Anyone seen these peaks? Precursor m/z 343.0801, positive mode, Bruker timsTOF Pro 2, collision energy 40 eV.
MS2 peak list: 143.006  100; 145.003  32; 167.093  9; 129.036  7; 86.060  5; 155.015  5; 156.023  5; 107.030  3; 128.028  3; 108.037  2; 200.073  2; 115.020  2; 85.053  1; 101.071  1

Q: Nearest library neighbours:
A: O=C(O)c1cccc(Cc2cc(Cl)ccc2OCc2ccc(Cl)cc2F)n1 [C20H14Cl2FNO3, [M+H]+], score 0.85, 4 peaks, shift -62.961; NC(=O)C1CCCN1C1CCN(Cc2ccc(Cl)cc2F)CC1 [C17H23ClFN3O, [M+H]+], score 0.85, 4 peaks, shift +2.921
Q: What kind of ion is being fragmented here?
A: [M+H]+
Q: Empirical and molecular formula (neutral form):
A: C14H16ClFN4OS
Q: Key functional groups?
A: amide; thioether; benzene ring; aryl fluoride; aryl chloride
Q: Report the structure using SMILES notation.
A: c1cc(F)c(CSc2nnc(C)n2CC(=O)N(C)C)cc1Cl
